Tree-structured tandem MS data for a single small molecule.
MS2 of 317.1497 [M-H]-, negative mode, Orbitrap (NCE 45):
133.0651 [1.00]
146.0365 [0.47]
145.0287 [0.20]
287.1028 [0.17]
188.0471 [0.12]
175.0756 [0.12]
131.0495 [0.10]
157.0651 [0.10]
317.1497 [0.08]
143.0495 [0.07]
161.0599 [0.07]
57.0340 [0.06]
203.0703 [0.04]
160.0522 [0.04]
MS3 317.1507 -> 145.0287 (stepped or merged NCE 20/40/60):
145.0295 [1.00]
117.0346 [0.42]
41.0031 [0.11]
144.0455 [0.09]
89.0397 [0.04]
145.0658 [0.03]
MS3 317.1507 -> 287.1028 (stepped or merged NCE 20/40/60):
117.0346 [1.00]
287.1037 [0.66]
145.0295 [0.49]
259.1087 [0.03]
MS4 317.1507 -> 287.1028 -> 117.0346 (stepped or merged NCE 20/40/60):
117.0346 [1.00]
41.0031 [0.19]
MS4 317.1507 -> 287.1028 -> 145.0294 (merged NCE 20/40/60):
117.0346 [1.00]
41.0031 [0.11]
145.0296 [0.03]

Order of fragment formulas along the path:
C17H21N2O4- -(C8H16N2O2)-> C9H5O2-
C17H21N2O4- -(C2H6)-> C15H15N2O4- -(C7H10N2O3)-> C8H5O-
C17H21N2O4- -(C2H6)-> C15H15N2O4- -(C6H10N2O2)-> C9H5O2-
Proposed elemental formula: C17H22N2O4
Proposed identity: 4-acetyl-1-[2-(dimethylamino)ethyl]-3-hydroxy-5-(2-methoxyphenyl)-1,5-dihydro-2H-pyrrol-2-one
Structural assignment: COc1ccccc1C1C(C(C)=O)=C(O)C(=O)N1CCN(C)C
